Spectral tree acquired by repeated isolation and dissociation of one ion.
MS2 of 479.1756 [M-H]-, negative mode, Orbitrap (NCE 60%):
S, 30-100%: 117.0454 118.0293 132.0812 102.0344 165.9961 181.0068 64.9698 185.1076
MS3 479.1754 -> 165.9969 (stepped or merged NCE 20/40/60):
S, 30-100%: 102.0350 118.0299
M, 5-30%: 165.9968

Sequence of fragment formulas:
C25H27N4O4S- -(C18H23N3O2)-> C7H4NO2S-
FORMULA: C25H28N4O4S
SMILES: CC(NC(=O)C1CCN(S(=O)(=O)c2ccc(C#N)cc2)CC1)C(=O)N1CCCc2ccccc21
NAME: 1-(4-CYANOBENZENESULFONYL)-N-[1-OXO-1-(1,2,3,4-TETRAHYDROQUINOLIN-1-YL)PROPAN-2-YL]PIPERIDINE-4-CARBOXAMIDE
